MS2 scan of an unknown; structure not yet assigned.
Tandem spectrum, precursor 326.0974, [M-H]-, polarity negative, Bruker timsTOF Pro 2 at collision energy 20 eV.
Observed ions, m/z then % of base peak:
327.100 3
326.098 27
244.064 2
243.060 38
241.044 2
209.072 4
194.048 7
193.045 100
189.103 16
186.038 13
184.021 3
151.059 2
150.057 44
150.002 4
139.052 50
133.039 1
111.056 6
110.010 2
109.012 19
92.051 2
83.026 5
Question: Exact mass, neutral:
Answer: 327.1041
Question: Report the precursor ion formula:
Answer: C17H16N3O2S-
Question: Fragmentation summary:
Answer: 243.060 C13H11N2OS-, 139.052 C6H7N2O2-, 109.012 C6H5S-
Question: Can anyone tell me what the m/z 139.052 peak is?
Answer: C6H7N2O2-
Question: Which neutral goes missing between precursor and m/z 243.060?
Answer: C4H5NO
Question: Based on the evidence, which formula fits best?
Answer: C17H17N3O2S
Question: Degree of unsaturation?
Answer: 11
Question: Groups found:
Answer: amide; benzene ring; pyridine
Question: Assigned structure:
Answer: C=CCNC(=O)CNC(=O)c1cccnc1Sc1ccccc1
Question: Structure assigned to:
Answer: 2-{[2-(phenylsulfanyl)pyridin-3-yl]formamido}-N-(prop-2-en-1-yl)acetamide
